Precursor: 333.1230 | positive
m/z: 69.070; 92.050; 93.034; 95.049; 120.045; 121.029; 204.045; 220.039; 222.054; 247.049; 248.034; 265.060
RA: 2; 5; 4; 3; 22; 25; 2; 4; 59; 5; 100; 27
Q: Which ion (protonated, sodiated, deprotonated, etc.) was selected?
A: [M+H]+
Q: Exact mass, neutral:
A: 332.1148
Q: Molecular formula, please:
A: C15H16F4N2O2
Q: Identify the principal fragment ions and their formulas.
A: 265.060 C10H9F4N2O2+; 248.034 C10H6F4NO2+; 222.054 C9H8F4NO+
Q: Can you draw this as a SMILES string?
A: O=C(NC1CCCC1)c1ccc(NC(=O)C(F)C(F)(F)F)cc1
Q: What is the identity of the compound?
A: N-cyclopentyl-4-(2,3,3,3-tetrafluoropropanamido)benzamide
Q: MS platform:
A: Bruker timsTOF Pro 2
Q: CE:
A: 40 eV
Q: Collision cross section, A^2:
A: 180.3
